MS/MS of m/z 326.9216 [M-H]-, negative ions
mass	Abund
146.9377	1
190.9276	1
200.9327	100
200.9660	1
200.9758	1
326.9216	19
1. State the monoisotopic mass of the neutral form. 327.9299
2. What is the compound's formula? C12H6Cl2N2OS2
3. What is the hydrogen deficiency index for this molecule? 10
4. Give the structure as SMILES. Clc1c(C(=O)Nc2nccs2)sc2cc(Cl)ccc12
5. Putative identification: 3,6-dichloro-N-(thiazol-2-yl)benzo[b]thiophene-2-carboxamide
6. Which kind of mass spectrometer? Orbitrap ID-X
7. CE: NCE 20
